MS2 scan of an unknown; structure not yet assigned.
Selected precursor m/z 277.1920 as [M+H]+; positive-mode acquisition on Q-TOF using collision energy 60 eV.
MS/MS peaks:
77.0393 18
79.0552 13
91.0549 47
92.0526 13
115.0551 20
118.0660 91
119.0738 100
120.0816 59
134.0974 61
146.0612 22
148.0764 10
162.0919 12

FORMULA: C16H24N2O2
SMILES: Cc1nc(C(C)C)ccc1C(=O)N(C)CC1CCOC1
